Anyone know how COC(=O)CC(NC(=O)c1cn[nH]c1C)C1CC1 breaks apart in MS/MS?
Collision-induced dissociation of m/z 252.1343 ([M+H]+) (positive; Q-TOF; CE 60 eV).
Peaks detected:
Big peaks (over 30%): [109.0402 [C5H5N2O+]]
Mid-size peaks (5 to 30%): [67.0547 [C5H7+] / 82.0291 [C4H4NO+] / 85.0656 [C5H9O+]]
CCS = 157.0
